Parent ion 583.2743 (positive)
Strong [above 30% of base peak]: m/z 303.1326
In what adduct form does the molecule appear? [2M+Na]+. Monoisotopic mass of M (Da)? 280.1423. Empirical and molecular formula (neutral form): C14H20N2O4. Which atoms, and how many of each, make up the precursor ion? C28H40N4NaO8+. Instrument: Bruker timsTOF Pro 2. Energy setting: 20/40/60 eV combined. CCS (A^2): 220.9.
